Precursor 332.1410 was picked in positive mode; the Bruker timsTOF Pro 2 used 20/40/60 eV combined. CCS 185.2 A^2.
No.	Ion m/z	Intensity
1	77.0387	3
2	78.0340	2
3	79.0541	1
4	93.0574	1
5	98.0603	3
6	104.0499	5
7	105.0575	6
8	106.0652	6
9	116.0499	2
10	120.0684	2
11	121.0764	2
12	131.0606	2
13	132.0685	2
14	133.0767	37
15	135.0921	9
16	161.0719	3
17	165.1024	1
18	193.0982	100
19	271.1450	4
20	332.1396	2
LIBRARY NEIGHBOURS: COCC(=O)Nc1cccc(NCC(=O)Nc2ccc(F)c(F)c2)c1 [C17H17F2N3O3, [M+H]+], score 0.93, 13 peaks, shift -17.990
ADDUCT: [M+H]+
NEUTRAL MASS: 331.1332
FORMULA: C17H18FN3O3
FRAGMENTS: 135.0921 C8H11N2+; 106.0652 C7H8N+; 105.0575 C7H7N+; 104.0499 C7H6N+
SMILES: COCC(=O)Nc1cccc(NCC(=O)Nc2cccc(F)c2)c1
